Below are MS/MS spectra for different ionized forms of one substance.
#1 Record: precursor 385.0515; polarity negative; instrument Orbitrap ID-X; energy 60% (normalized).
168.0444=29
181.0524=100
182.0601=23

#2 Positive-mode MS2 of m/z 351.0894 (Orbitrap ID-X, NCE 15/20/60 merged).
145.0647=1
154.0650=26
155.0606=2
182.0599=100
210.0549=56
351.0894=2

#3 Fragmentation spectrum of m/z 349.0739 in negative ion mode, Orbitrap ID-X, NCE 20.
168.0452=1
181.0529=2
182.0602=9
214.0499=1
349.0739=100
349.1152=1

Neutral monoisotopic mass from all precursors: 350.0821 from 385.0515 as [M+Cl]-, 350.0821 from 351.0894 as [M+H]+, 350.0812 from 349.0739 as [M-H]-.
1. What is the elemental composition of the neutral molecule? C20H15ClN2O2
2. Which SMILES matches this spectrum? Cc1cc(Cl)ccc1NC(=O)CN1C(=O)c2cccc3cccc1c23
